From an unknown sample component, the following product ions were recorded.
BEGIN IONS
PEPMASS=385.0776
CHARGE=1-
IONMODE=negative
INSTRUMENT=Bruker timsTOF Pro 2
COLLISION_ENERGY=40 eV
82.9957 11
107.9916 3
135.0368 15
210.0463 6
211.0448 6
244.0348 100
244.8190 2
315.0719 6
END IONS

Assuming [M-H]-, subtracting the adduct gives 385.0776 + 1.0073 = 386.0849 Da for the neutral.
Of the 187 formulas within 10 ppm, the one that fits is C18H15FN4O3S (0.0 ppm, RDBE 13).
Assigned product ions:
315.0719 C15H12FN4OS-, loss of C3H2O2
244.0348 C12H7FN3S-, loss of C6H7NO3
82.9957 C4H3S-, loss of C14H11FN4O3
For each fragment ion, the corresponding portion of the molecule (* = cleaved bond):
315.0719 *CCN(*)C(=O)c1nc(-c2cccs2)n(-c2ccc(F)cc2)n1
244.0348 *c1nc(-c2cccs2)n(-c2ccc(F)cc2)n1
82.9957 *c1cccs1
Compound: O=C(O)C1CCCN1C(=O)c1nc(-c2cccs2)n(-c2ccc(F)cc2)n1; Formula: C18H15FN4O3S
